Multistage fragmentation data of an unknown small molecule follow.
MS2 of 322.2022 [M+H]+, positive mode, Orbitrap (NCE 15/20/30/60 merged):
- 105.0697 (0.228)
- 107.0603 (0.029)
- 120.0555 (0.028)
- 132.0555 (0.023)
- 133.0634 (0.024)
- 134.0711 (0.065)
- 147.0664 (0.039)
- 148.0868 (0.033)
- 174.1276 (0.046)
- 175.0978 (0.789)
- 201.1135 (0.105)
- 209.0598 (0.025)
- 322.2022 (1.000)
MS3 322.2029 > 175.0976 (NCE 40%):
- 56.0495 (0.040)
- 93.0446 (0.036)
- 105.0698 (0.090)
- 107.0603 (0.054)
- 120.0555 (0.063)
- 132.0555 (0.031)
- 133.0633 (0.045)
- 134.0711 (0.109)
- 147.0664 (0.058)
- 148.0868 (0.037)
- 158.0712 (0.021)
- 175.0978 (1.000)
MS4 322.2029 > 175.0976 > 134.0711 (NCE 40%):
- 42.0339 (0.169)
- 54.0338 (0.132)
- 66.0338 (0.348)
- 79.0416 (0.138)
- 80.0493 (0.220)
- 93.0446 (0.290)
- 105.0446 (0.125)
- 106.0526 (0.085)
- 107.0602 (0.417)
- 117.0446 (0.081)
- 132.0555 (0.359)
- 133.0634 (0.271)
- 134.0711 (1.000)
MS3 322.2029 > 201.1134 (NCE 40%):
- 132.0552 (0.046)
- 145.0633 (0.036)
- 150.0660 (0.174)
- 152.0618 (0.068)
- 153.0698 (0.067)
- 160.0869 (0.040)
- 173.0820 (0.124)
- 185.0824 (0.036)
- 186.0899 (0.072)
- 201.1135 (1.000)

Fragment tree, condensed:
C19H24N5+ -(C10H13N)-> C9H11N4+ -(C2H3N)-> C7H8N3+
C19H24N5+ -(C8H11N)-> C11H13N4+
FORMULA: C19H23N5
SMILES: Cc1cc2c(N3CCN(CCc4ccccc4)CC3)nccn2n1
